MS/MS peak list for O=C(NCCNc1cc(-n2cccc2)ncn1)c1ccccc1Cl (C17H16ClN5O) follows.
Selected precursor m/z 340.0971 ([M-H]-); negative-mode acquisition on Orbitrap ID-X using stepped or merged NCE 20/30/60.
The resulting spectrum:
strong (>30%): 41.9981 [CNO-] 159.0671 [C8H7N4-] 228.0881 [C11H10N5O-] 340.0960 [C17H15ClN5O-]
medium (5-30%): 65.0143 [C3HN2-]
weak (<5%): 68.0252 92.0254 [C4H2N3-]
